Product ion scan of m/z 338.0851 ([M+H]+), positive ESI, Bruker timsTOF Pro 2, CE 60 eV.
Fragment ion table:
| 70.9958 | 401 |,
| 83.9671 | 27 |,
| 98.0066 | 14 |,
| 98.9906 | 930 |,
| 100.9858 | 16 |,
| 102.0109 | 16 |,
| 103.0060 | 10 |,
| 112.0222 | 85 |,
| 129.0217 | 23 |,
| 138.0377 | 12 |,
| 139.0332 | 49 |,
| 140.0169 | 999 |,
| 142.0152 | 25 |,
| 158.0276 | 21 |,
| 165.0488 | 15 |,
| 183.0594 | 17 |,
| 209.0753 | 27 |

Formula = C14H16ClN5OS
Name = 5-chloro-4-[4-(2,5-dimethyl-1,3-thiazole-4-carbonyl)piperazin-1-yl]pyrimidine
Smiles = Cc1nc(C(=O)N2CCN(c3ncncc3Cl)CC2)c(C)s1
